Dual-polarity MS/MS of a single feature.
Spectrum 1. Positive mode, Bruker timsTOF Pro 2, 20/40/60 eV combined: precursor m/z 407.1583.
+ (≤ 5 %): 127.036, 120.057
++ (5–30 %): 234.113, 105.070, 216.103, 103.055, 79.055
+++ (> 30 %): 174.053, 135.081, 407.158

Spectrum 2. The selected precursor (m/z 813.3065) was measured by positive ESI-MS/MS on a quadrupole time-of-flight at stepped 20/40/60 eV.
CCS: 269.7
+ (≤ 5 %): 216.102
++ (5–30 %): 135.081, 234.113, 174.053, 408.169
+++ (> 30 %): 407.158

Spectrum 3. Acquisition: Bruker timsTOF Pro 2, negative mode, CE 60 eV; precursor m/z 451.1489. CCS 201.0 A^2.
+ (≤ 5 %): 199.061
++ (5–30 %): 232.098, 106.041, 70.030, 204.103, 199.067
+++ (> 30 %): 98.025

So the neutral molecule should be 406.1510 from 407.1583 as [M+H]+, 406.1496 from 813.3065 as [2M+H]+, 406.1507 from 451.1489 as [M+HCOO]-.
Molecular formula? C21H21F3N2O3
Annotated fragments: from the [M+HCOO]- precursor, 232.098 C13H14NO3-; 204.103 C12H14NO2-; 106.041 C7H6O-; 98.025 C4H4NO2-; 70.030 C3H4NO-
Structure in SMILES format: COc1ccc(CCNC(=O)C2CC(=O)N(c3cccc(C(F)(F)F)c3)C2)cc1
Give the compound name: N-[2-(4-methoxyphenyl)ethyl]-5-oxo-1-[3-(trifluoromethyl)phenyl]pyrrolidine-3-carboxamide
